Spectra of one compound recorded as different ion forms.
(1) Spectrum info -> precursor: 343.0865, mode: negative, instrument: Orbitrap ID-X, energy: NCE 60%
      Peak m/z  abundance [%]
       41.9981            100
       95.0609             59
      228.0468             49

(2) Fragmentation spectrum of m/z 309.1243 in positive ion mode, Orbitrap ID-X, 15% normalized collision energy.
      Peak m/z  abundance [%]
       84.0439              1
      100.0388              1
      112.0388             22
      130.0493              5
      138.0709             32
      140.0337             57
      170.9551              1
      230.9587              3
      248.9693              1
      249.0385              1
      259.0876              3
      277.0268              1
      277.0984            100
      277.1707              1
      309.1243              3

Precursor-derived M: 308.1171 from 343.0865 as [M+Cl]-, 308.1170 from 309.1243 as [M+H]+.
1. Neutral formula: C15H17FN2O4
2. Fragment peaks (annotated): from the [M+Cl]- precursor, 95.0609 C5H7N2-, 41.9981 CNO-
3. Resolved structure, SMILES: COC(CNC(=O)CN1C(=O)CCC1=O)c1cccc(F)c1
